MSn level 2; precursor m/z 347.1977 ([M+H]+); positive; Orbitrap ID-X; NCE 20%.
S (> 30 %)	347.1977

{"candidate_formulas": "C20H22N6 (-0.5 ppm), C14H29F3N2O2S (+0.7 ppm), C9H27FN8O3S (-1.9 ppm), C17H31FN2S2 (-2.4 ppm); 20 CHNOPSFCl formulas within 5 ppm", "formula": "C20H22N6"}
